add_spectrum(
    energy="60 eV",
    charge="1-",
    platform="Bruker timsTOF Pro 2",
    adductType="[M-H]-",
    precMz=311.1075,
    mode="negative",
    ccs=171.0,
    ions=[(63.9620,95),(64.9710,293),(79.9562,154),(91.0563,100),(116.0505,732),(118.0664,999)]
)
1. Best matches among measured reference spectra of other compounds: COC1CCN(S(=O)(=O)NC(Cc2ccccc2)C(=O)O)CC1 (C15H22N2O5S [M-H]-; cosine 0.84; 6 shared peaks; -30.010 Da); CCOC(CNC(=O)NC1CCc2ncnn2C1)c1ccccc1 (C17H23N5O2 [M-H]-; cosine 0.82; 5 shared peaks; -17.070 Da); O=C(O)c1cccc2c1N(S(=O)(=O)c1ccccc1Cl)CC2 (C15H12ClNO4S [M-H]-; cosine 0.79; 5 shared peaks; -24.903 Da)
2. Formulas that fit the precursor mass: C14H20N2O4S (+1.3 ppm), C13H25ClO4S (-4.6 ppm), C16H21ClO4 (+6.2 ppm), C10H22ClN4O3P (+9.5 ppm); 51 CHNOPSFCl formulas within 10 ppm
3. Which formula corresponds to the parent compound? C14H20N2O4S
4. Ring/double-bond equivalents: 6
5. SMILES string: CC1CCCN1S(=O)(=O)NC(Cc1ccccc1)C(=O)O
